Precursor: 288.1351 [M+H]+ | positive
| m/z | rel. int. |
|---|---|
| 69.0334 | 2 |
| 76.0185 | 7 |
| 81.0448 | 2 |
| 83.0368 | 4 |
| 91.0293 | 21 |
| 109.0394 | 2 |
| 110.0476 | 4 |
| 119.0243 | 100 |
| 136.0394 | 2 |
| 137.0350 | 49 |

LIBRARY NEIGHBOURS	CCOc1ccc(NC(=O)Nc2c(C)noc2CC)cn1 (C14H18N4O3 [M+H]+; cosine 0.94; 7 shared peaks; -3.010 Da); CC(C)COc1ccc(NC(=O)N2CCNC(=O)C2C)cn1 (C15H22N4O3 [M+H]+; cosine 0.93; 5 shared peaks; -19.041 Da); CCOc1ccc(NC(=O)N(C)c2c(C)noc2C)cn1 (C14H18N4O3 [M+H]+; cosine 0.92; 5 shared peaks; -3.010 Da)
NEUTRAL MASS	287.1270
FORMULA	C15H17N3O3
SMILES	c1(=O)ccc(NC(=O)c2cc(C3CC3)on2)cn1CCC
INSTRUMENT	Bruker timsTOF Pro 2
COLLISION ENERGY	60 eV
CCS	173.7
